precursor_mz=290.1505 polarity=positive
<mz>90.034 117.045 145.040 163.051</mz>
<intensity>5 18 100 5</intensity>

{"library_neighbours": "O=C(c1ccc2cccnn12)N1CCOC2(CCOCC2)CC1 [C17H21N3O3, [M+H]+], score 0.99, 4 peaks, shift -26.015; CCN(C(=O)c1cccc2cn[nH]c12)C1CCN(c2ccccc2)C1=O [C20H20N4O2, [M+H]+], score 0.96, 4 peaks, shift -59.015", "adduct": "[M+H]+", "neutral_mass": "289.1426", "formula": "C15H19N3O3", "smiles": "CC(C)(C)CN(CC(=O)O)C(=O)c1cn2ccccc2n1", "instrument": "Bruker timsTOF Pro 2", "collision_energy": "40 eV", "ccs": "168.8"}
